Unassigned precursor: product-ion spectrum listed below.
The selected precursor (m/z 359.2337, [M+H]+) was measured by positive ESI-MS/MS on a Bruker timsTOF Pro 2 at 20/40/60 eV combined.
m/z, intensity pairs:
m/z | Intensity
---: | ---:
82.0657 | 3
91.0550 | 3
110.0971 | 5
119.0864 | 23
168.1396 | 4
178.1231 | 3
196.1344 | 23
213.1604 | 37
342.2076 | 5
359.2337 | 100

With [M+H]+ as the ion type, we get M = 359.2337 - 1.0073 = 358.2264.
The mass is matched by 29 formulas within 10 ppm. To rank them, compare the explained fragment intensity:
C14H30N8OS +0.3 ppm, 100%
C18H31FN2O4 -1.0 ppm, 100%
C21H30N2O3 +2.2 ppm, 100%
C17H26N8O +9.7 ppm, 100%
Fragments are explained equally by C21H30N2O3 and C17H26N8O; identified formula C21H30N2O3 (+2.2 ppm, RDBE 8).
Consistent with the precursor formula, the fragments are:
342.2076 C21H28NO3+, loss of ammonia (H3N)
213.1604 C11H21N2O2+, loss of C10H10O
196.1344 C11H18NO2+, loss of C10H13NO
119.0864 C9H11+, loss of C12H20N2O3
110.0971 C7H12N+, loss of C14H19NO3
Proposed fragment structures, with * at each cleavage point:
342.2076 *C(=O)C1CCOC1CC1CCN(C(=O)Cc2cccc(CC)c2)CC1
213.1604 *N1CCC(CC2OCCC2C(N)=O)CC1
119.0864 *Cc1cccc(CC)c1
Verdict: (2R,3R)-2-({1-[2-(3-ethylphenyl)acetyl]piperidin-4-yl}methyl)oxolane-3-carboxamide, formula C21H30N2O3, SMILES CCc1cccc(CC(=O)N2CCC(CC3OCCC3C(N)=O)CC2)c1.
